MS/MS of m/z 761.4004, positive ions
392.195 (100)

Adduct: [2M+Na]+. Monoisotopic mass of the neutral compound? 369.2052. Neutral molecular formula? C21H27N3O3. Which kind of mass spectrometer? Bruker timsTOF Pro 2. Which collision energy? 60 eV. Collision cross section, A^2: 269.0.
